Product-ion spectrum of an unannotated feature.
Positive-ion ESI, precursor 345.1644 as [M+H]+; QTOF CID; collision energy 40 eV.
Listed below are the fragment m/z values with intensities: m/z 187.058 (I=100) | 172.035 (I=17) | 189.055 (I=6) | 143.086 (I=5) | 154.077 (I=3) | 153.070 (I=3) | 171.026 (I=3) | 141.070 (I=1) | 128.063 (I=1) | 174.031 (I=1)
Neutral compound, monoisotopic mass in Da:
344.1558
What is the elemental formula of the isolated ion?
C19H25N2O2S+
Which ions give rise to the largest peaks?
187.058 C12H11S+; 172.035 C11H8S+
Write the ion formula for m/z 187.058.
C12H11S+
Single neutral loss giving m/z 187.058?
C7H14N2O2
Identify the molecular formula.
C19H24N2O2S
What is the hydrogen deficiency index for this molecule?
9
Functional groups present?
amide, tertiary amine, benzene ring, morpholine, thiophene
What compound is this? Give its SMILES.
Cc1ccc(C(NC(=O)CN2CCOC(C)C2)c2cccs2)cc1
